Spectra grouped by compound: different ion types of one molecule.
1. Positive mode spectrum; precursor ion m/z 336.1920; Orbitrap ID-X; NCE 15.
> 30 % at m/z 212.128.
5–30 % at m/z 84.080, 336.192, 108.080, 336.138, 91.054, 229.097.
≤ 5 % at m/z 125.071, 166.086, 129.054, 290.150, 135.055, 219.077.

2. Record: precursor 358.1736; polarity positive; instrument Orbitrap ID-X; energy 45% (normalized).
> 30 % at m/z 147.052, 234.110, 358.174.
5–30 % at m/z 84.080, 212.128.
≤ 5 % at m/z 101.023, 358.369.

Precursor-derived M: 335.1847 from 336.1920 as [M+H]+, 335.1844 from 358.1736 as [M+Na]+.
formula: C17H25N3O4
fragments: from the [M+Na]+ precursor, 234.110 C11H17NNaO3+, 212.128 C11H18NO3+, 147.052 C6H8N2NaO+, 101.023 C4H5O3+, 84.080 C5H10N+
smiles: CCOC(=O)CCC(=O)N1CCCC(Oc2nc(C)cc(C)n2)C1
